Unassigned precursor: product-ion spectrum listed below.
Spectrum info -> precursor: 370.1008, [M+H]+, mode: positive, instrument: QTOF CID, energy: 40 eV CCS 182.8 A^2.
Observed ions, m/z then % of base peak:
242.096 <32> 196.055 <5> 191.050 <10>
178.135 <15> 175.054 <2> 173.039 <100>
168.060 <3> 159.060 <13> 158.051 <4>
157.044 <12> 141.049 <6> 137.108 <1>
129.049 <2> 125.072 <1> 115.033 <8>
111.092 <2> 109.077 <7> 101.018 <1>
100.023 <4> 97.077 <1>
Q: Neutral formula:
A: C14H19N5O3S2
Q: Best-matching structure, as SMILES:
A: CCn1cc(S(=O)(=O)N2CCCC2C(=O)Nc2nccs2)nc1C
Q: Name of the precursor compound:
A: 1-[(1-ethyl-2-methyl-1H-imidazol-4-yl)sulfonyl]-N-(1,3-thiazol-2-yl)pyrrolidine-2-carboxamide
